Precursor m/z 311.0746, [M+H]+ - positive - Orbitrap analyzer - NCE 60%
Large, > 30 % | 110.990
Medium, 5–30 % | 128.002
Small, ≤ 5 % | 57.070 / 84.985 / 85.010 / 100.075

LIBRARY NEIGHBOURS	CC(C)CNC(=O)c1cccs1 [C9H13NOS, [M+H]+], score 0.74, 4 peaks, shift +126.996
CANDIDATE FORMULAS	C18H12ClFN2 (+0.1 ppm), C11H6N10O2 (-0.6 ppm), C11H14N6OS2 (+0.9 ppm), C12H16F2O5S (-4.3 ppm), C8H12F2N6O3S (+4.4 ppm); 33 CHNOPSFCl formulas within 5 ppm
FORMULA	C11H14N6OS2
SMILES	CCCCn1nnc(NC(=S)NC(=O)c2cccs2)n1
